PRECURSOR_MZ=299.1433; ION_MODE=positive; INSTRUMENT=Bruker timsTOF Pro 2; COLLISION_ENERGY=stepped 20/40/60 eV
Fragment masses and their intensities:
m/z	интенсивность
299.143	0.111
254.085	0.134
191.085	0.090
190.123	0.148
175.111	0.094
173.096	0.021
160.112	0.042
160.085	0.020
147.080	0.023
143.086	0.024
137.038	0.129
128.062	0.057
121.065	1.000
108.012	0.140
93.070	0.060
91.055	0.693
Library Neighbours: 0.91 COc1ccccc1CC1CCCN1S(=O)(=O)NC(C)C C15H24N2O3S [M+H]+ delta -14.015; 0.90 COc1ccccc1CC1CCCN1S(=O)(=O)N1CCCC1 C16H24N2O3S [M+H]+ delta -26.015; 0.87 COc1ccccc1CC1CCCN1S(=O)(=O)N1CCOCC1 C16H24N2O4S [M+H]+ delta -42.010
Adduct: [M+H]+
Candidate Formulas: C14H22N2O3S (+3.1 ppm), C11H26N2O3S2 (-8.3 ppm), C9H20F2N6OS (-9.1 ppm); 31 CHNOPSFCl formulas within 10 ppm
Formula: C14H22N2O3S
Fragments: 254.085 C12H16NO3S+; 191.085 C7H15N2O2S+; 190.123 C12H16NO+; 175.111 C12H15O+; 121.065 C8H9O+; 108.012 C2H6NO2S+; 93.070 C7H9+; 91.055 C7H7+
Neutral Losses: C2H7N (dimethylamine or ethylamine) to 254.085
Smiles: COc1ccccc1CC1CCCN1S(=O)(=O)N(C)C
